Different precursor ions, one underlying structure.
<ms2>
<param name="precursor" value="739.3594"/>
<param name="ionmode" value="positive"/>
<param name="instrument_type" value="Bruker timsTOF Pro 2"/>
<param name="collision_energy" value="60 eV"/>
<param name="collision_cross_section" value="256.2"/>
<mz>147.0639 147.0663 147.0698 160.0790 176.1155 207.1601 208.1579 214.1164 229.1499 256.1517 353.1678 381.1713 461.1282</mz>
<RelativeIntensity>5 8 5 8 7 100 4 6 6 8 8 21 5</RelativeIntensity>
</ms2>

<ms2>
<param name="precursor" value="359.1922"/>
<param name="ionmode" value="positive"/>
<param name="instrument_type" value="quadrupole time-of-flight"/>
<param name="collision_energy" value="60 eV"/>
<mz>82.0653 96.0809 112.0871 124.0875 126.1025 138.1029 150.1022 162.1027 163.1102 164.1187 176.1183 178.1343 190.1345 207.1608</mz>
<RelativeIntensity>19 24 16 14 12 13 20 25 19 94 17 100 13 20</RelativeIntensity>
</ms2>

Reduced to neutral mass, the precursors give 358.1851 from 739.3594 as [2M+Na]+; 358.1849 from 359.1922 as [M+H]+.
Q: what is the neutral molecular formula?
C14H21F3N8
Annotated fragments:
from the [2M+Na]+ precursor, 207.1601 C11H19N4+; 176.1155 C8H15N3Na+; 147.0663 C7H7N4+; 147.0639 C5H8N4Na+
Annotation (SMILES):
CC(C)c1nc(C2CCCCN2Cc2nnnn2CC(F)(F)F)n[nH]1
